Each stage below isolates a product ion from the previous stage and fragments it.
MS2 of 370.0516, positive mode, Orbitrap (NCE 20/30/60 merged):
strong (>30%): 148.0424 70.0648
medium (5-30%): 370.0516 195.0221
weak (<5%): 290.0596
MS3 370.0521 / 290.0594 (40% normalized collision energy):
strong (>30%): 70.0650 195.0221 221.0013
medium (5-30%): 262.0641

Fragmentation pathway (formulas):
C14H16N3O5S2+, minus CH4O2S gives C13H12N3O3S+
1. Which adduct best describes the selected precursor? [M+H]+
2. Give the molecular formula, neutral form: C14H15N3O5S2
3. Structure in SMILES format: CS(=O)(=O)N1CCCC1C(=O)Nc1nc2cc3c(cc2s1)OCO3
